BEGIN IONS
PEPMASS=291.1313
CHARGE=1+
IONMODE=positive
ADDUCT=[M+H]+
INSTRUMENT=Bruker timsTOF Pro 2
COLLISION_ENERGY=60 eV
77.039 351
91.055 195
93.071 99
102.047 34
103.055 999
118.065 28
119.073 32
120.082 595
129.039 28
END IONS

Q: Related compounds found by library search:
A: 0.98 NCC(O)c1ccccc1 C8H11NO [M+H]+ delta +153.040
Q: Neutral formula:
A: C16H16F2N2O
Q: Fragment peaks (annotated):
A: 119.073 C8H9N+, 103.055 C8H7+, 102.047 C8H6+, 91.055 C7H7+
Q: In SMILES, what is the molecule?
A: CN(C(=O)C(N)Cc1ccccc1)c1ccc(F)c(F)c1
Q: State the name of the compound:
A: (2S)-2-amino-N-(3,4-difluorophenyl)-N-methyl-3-phenylpropanamide
